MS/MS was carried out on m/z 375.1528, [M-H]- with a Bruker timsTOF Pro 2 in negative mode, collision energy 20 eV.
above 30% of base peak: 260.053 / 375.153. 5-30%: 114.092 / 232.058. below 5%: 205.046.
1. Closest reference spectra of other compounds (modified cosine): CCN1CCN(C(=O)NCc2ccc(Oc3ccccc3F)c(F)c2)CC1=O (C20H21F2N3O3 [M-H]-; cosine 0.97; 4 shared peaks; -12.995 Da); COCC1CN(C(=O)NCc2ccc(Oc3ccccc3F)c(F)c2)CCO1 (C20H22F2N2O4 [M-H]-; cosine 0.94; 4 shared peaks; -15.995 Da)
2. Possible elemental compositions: C20H22F2N2O3 (+0.6 ppm), C18H27F2O4P (-3.8 ppm), C20H25ClF4 (+5.3 ppm), C11H24N10OS2 (+6.6 ppm); 93 CHNOPSFCl formulas within 10 ppm
3. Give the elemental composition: C20H22F2N2O3
4. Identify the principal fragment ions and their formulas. 260.053 C14H8F2NO2-; 232.058 C13H8F2NO-; 114.092 C6H12NO-
5. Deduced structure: Fc1cc(CNC(=O)N2CCOCC2CC)ccc1Oc1ccccc1F
